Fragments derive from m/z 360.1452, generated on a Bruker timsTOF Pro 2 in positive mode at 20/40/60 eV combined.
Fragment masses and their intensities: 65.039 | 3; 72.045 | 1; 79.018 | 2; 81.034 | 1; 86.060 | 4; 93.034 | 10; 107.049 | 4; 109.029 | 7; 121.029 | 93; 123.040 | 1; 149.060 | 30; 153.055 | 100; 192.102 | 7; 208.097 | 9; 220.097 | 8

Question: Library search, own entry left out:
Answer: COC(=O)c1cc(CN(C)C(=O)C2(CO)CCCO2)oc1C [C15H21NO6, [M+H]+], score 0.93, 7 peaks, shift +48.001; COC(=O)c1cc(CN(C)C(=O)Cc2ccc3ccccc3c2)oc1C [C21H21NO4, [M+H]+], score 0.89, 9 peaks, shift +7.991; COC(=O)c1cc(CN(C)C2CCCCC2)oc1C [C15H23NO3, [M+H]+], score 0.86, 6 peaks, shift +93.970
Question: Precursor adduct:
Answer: [M+H]+
Question: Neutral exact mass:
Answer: 359.1369
Question: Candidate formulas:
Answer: C20H17N5O2 (-0.8 ppm), C12H21N7O4S (+1.0 ppm), C19H21NO6 (+2.9 ppm), C10H24ClFN7O2P (-6.2 ppm); 66 CHNOPSFCl formulas within 10 ppm
Question: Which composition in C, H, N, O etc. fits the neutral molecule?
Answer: C19H21NO6
Question: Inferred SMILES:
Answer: COC(=O)c1cc(CN(C)C(=O)C2Oc3ccccc3OC2C)oc1C
